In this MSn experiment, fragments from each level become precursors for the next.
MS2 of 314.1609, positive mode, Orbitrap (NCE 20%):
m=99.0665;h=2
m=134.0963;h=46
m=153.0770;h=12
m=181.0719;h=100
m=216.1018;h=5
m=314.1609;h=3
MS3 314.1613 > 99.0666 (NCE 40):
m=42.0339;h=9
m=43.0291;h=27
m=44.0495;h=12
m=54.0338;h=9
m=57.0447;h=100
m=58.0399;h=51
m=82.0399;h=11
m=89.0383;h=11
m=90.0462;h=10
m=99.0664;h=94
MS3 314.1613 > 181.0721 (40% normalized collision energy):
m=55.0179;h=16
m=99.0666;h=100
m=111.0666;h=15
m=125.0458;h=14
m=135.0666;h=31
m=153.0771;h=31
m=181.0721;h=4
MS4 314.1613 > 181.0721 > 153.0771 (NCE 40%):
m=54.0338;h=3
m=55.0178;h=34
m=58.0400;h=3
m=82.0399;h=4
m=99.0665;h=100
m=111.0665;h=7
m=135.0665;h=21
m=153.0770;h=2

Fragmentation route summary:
C16H20N5O2+ -(C13H13NO2)-> C3H7N4+
C16H20N5O2+ -(C9H11N)-> C7H9N4O2+ -(CO)-> C6H9N4O+
Question: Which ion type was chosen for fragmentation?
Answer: [M+H]+
Question: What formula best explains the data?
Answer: C16H19N5O2
Question: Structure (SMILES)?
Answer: CCc1ccccc1N1CC(C(=O)Nc2n[nH]c(C)n2)CC1=O
